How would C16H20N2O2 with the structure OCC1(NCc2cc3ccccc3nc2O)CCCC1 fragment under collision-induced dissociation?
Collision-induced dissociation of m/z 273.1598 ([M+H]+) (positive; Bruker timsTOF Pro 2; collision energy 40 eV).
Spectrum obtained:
[81.0701 4 C6H9+ / 103.0545 3 / 115.0545 3 / 128.0498 3 C9H6N+ / 130.0656 42 C9H8N+ / 158.0606 100 C10H8NO+]
